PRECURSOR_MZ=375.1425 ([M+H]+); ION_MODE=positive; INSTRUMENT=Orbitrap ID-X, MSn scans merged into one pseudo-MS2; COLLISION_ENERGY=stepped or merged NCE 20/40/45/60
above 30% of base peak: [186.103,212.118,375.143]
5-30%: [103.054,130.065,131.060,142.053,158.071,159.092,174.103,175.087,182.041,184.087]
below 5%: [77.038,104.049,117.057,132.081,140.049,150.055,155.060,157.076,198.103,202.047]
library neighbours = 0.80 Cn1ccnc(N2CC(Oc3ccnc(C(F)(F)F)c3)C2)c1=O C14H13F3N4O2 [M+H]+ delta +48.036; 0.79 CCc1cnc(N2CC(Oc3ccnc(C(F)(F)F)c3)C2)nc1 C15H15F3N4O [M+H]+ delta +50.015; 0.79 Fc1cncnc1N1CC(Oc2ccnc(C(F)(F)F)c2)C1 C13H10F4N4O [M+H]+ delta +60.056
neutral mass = 374.1354
formula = C19H17F3N4O
fragments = 212.118 C13H14N3+; 186.103 C11H12N3+; 184.087 C11H10N3+; 182.041 C9H6F2NO+; 174.103 C10H12N3+; 158.071 C9H8N3+; 142.053 C9H6N2+; 130.065 C9H8N+
groups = nitrile; pyridine; trifluoromethyl
smiles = N#Cc1cc2c(nc1N1CC(Oc3ccnc(C(F)(F)F)c3)C1)CCCC2
